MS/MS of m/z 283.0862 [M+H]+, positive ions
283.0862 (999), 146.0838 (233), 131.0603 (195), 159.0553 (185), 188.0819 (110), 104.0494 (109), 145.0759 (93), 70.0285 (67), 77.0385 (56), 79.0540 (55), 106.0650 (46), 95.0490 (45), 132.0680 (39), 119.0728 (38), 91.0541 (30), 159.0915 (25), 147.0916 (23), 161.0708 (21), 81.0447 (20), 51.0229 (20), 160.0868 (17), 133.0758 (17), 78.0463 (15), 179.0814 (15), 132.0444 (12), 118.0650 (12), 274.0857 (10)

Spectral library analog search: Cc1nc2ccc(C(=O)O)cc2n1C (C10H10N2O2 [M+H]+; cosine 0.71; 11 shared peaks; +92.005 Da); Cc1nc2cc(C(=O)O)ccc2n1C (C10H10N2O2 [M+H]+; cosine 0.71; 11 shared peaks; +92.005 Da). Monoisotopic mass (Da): 282.0787. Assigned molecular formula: C11H14N4O3S. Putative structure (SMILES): Cc1c(C(=O)NCCS(N)(=O)=O)ccc2cncn12. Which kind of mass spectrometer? Orbitrap ID-X, MSn scans merged into one pseudo-MS2. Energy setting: NCE 15/20/40/45/60 merged.
